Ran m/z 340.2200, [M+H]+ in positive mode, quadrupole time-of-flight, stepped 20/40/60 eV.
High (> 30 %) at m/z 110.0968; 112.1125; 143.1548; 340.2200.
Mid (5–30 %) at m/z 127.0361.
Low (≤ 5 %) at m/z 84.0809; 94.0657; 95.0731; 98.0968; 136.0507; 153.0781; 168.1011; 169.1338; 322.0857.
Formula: C18H27F2N3O
Groups: tertiary amine; urea; benzene ring; piperidine; aryl fluoride
Smiles: CN1CCCC(CN(C)C(=O)NCC(C)c2ccc(F)c(F)c2)C1
